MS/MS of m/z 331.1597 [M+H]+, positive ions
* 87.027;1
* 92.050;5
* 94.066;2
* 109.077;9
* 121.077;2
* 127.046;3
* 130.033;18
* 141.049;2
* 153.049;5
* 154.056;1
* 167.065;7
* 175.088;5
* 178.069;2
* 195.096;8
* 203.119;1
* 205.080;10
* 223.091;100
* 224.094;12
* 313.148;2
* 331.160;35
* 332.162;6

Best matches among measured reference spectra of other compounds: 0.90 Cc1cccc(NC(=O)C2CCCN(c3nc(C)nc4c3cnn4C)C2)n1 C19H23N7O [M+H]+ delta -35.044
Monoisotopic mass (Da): 330.1514
Proposed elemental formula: C17H22N4OS
Fragment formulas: 223.091 C11H15N2OS+, 205.080 C11H13N2S+, 109.077 C6H9N2+
Candidate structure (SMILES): N(C(=O)C1CCCN(c2nc(C)c(C)s2)C1)c1ncccc1C
Which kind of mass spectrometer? Bruker timsTOF Pro 2
Which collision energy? 20/40/60 eV combined
CCS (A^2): 176.6
